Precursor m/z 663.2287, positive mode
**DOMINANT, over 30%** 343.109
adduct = [2M+Na]+
formula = C16H20N2O3S
fragments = 343.109 C16H20N2NaO3S+
instrument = Bruker timsTOF Pro 2
collision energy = 20 eV
ccs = 257.7
